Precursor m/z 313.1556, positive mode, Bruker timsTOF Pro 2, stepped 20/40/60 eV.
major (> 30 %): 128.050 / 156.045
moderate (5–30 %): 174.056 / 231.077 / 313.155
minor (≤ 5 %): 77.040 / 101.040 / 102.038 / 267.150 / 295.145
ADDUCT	[M+H]+
FORMULA	C18H20N2O3
SMILES	O=C(O)CN(C(=O)c1cccc2cccnc12)C1CCCCC1
